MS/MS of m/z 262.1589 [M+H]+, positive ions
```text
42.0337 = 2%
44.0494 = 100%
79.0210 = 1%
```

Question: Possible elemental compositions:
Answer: C11H20F5N (+0.1 ppm), C19H19N (-0.5 ppm), C9H17F2N7 (+1.0 ppm), C11H23N3O2S (+2.0 ppm), C16H20FNO (-4.9 ppm); 6 CHNOPSFCl formulas within 5 ppm
Question: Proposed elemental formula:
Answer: C19H19N
Question: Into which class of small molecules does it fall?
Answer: Benzenoids > Dibenzocycloheptenes
Question: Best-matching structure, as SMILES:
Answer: c1ccc2c(c1)Cc1ccccc1C1=C2CCN(C)C1
Question: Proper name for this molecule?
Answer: Setiptiline
Question: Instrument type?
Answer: Orbitrap ID-X
Question: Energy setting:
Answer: NCE 60
